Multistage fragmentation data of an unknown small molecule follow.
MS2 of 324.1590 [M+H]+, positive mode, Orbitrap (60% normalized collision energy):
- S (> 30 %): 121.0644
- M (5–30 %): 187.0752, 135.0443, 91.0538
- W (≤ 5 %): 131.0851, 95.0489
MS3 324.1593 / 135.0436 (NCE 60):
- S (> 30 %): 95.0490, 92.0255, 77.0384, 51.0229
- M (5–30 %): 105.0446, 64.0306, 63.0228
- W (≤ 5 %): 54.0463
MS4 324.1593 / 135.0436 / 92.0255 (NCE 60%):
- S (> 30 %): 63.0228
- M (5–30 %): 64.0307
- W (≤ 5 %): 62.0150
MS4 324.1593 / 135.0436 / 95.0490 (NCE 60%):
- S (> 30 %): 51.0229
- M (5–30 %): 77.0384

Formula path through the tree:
C20H22NO3+, minus C12H15NO gives C8H7O2+, minus C2H3O gives C6H4O+
C20H22NO3+, minus C12H15NO gives C8H7O2+, minus C2O gives C6H7O+
{"formula": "C20H21NO3", "smiles": "COc1ccc(CNC(=O)c2oc3c(C)c(C)ccc3c2C)cc1"}
